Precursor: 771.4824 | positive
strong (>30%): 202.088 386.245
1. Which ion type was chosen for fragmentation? [2M+H]+
2. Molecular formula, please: C22H31N3O3
3. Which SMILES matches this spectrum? C1(CN2CCOCC2)CCN(C(=O)c2cn(CCOC)c3ccccc23)CC1
4. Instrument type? Bruker timsTOF Pro 2
5. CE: stepped 20/40/60 eV
6. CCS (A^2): 280.1
